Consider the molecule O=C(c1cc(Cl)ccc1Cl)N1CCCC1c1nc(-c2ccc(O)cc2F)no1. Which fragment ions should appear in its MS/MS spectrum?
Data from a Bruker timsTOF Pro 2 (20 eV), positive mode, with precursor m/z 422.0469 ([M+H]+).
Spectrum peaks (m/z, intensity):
strong, over 30%	172.956 [C7H3Cl2O+] 242.014
weak, up to 5%	270.009 422.048 [C19H15Cl2FN3O3+]
CCS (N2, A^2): 193.8
